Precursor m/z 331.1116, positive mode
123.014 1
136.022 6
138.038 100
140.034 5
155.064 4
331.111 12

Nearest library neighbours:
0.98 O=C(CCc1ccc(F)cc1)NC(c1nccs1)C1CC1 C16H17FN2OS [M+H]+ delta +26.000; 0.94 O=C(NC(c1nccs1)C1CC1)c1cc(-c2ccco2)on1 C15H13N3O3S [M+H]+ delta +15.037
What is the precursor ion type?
[M+H]+
Neutral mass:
330.1038
What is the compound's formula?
C17H18N2O3S
Determine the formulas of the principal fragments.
155.064 C7H11N2S+, 138.038 C7H8NS+, 136.022 C7H6NS+
Output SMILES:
O=C(CCc1ccc(C(=O)O)cc1)NC(c1nccs1)C1CC1
Instrument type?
Bruker timsTOF Pro 2
Collision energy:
20 eV
CCS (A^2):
169.9
